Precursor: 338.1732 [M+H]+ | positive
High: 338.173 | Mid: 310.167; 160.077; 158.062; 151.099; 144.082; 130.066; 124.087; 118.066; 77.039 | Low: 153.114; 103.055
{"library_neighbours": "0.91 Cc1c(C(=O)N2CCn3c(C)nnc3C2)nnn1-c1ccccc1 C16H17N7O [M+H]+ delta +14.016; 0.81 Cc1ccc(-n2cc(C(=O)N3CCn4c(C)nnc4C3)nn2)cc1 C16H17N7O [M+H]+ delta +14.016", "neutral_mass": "337.1651", "candidate_formulas": "C14H28NO6P (+1.5 ppm), C17H19N7O (+2.4 ppm), C15H24N5O2P (-2.5 ppm); 37 CHNOPSFCl formulas within 10 ppm", "formula": "C17H19N7O", "fragments": "151.099 C7H11N4+, 124.087 C6H10N3+, 77.039 C6H5+", "smiles": "CCc1nnc2n1CCN(C(=O)c1nnn(-c3ccccc3)c1C)C2", "name": "4-{3-ethyl-5H,6H,7H,8H-[1,2,4]triazolo[4,3-a]pyrazine-7-carbonyl}-5-methyl-1-phenyl-1H-1,2,3-triazole", "instrument": "Bruker timsTOF Pro 2", "collision_energy": "20/40/60 eV combined", "ccs": "188.0"}
